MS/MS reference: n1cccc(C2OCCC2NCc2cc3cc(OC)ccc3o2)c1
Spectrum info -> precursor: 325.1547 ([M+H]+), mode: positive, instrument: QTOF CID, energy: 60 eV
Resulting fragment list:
118.042;100
161.060;74
110.060;56
146.037;44
93.058;20
80.050;14
108.045;12
92.050;10
89.039;8
90.047;8
131.050;6
103.055;5
77.039;5
105.070;4
79.055;3
133.065;2
CCS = 169.3
